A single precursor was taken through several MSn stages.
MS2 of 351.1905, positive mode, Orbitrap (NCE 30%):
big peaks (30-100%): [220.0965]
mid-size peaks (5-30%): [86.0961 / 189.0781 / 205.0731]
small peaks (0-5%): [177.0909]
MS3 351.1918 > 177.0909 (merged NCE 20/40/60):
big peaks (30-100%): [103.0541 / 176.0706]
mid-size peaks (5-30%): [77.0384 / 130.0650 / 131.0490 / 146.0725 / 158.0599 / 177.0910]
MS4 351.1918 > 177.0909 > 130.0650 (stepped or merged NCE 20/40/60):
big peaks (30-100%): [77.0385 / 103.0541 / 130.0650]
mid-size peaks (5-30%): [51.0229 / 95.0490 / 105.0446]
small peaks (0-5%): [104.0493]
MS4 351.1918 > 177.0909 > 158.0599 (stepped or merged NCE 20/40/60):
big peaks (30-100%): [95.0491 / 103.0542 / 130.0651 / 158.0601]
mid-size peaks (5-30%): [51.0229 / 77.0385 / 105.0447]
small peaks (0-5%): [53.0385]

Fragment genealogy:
C18H27N2O5+ -(C7H14N2O3)-> C11H13O2+
adduct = [M+H]+
formula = C18H26N2O5
class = Organic acids and derivatives / Carboxylic acids and derivatives
smiles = COc1cc2c(cc1OC)CN(C(=O)NC(CC(C)C)C(=O)O)CC2
